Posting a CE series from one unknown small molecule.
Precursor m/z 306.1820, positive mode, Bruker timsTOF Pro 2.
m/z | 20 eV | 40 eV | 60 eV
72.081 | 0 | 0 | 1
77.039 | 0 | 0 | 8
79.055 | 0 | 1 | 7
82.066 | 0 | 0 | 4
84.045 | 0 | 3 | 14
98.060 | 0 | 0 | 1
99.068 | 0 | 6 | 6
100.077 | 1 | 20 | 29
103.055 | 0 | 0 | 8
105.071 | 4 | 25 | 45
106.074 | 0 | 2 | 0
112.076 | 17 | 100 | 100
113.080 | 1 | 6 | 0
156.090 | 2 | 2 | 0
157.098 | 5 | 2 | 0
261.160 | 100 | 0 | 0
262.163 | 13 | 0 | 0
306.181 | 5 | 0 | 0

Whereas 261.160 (C15H21N2O2+) is the most intense fragment under gentle conditions, 112.076 (C6H10NO+) prevails under harsh ones.
State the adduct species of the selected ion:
[M+H]+
Formula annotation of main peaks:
261.160 C15H21N2O2+, 112.076 C6H10NO+, 105.071 C8H9+, 100.077 C5H10NO+, 84.045 C4H6NO+
Composition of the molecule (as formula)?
C16H23N3O3
Which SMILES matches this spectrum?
CC1OCCN(CC(=O)NCc2ccc(C)cc2)C1C(N)=O
